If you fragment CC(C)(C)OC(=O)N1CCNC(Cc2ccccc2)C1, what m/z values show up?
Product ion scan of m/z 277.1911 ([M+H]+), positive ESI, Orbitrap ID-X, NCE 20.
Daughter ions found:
m/z;relative abundance
177.139;100
221.129;45
57.070;6
